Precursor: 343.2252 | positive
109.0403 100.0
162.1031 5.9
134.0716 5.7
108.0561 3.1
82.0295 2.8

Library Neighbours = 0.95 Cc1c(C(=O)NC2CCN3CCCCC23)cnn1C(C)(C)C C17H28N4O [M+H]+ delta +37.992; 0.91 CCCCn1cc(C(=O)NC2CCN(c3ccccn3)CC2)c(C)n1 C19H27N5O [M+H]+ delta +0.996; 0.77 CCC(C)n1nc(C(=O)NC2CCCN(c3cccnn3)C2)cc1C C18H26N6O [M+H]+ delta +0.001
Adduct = [M+H]+
Formula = C18H26N6O
Rdbe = 9
Smiles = Cc1c(C(=O)NC2CCCN(c3ncccn3)C2)cnn1C(C)(C)C
Instrument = Bruker timsTOF Pro 2
Collision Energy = 60 eV
Ccs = 186.8
